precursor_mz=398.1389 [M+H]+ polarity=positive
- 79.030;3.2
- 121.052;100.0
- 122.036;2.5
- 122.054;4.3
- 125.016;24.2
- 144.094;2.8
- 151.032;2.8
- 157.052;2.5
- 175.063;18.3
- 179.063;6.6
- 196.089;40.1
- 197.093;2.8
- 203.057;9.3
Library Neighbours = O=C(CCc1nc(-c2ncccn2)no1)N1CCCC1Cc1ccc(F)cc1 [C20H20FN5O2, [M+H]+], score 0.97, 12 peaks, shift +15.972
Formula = C20H20ClN5O2
Precursor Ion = C20H21ClN5O2+
Fragments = 196.089 C11H15ClN+, 125.016 C7H6Cl+, 121.052 C5H5N4+
Diagnostic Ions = 125.016 = chlorobenzyl
Groups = amide; benzene ring; pyrrolidine; pyrimidine; aryl chloride
Smiles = O=C(CCc1nc(-c2ncccn2)no1)N1CCCC1Cc1ccccc1Cl
Instrument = Bruker timsTOF Pro 2
Collision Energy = 40 eV
Ccs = 191.6
